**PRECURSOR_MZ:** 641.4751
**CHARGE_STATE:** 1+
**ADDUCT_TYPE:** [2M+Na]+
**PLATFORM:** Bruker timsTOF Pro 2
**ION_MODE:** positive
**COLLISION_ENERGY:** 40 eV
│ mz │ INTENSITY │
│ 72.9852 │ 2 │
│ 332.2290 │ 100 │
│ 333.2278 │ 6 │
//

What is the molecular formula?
C17H31N3O2
